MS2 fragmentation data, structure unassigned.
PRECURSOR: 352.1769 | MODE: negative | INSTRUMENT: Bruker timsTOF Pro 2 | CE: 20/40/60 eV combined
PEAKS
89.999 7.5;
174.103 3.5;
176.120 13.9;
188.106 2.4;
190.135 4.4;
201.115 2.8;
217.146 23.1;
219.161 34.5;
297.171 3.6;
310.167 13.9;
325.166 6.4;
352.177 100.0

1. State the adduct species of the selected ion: [M-H]-
2. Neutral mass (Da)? 353.1852
3. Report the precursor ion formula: C19H22N5O2-
4. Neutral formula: C19H23N5O2
5. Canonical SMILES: Cc1oc(C#N)cc1C(=O)N1CC(c2nc(C(C)C)n[nH]2)C(C2CC2)C1
